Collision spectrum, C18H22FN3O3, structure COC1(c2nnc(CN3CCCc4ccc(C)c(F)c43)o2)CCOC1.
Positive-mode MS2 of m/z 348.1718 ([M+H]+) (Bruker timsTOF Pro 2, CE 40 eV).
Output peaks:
abundant (above 30% of base peak): m/z 178.1032 [C11H13FN+]
less abundant (5-30%): m/z 163.0792 [C10H10FN+]; 150.0717 [C9H9FN+]
low abundance (below 5%): m/z 162.0714 [C10H9FN+]; 158.0967 [C11H12N+]
CCS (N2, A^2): 185.4
